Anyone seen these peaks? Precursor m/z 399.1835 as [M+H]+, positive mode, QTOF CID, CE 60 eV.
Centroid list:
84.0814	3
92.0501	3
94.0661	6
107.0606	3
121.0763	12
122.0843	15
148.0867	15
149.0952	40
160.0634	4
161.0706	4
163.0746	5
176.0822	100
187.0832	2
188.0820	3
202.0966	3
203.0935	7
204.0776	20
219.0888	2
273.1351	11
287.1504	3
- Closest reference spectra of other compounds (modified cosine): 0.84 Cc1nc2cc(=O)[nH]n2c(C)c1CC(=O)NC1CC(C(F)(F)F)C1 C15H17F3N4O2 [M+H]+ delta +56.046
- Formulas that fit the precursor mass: C10H26ClF3N8O3 (-1.6 ppm), C21H23FN4O3 (+2.0 ppm), C16H24ClFN8O (+4.2 ppm), C19H20F2N8 (-4.2 ppm), C18H33ClFO4P (-6.7 ppm); 106 CHNOPSFCl formulas within 10 ppm
- Which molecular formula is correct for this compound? C21H23FN4O3
- Assign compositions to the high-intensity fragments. 273.1351 C14H17N4O2+; 188.0820 C10H10N3O+; 176.0822 C9H10N3O+; 161.0706 C9H9N2O+; 160.0634 C9H8N2O+; 149.0952 C10H13O+; 148.0867 C8H10N3+; 84.0814 C5H10N+
- Best-matching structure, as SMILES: n1c(C)c(CC(=O)N2CCC(Oc3ccc(F)cc3)CC2)c(C)n2[nH]c(=O)cc12
